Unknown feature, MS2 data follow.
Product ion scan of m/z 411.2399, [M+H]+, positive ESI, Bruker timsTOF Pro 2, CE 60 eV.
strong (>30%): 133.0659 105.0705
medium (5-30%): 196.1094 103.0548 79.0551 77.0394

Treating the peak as [M+H]+ leaves a neutral of 411.2399 - 1.0073 = 410.2326 Da.
formula_candidates=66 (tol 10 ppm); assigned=C23H30N4O3; error=+2.0 ppm; rdbe=11
Breaking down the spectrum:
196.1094 C9H14N3O2+, loss of C14H17NO
133.0659 C9H9O+, loss of C14H22N4O2
105.0705 C8H9+, loss of C15H22N4O3
103.0548 C8H7+, loss of C15H24N4O3
77.0394 C6H5+, loss of C17H26N4O3; phenyl
Substructure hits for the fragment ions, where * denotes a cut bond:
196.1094 *n1ncc(N2CCC(O)CC2)cc1=O
133.0659 *C(=O)c1cccc(C)c1C
105.0705 *c1cccc(C)c1C
103.0548 *c1cccc(C)c1C
Record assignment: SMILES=Cc1cccc(C(=O)N2CCCC(n3ncc(N4CCC(O)CC4)cc3=O)C2)c1C; formula=C23H30N4O3
Exact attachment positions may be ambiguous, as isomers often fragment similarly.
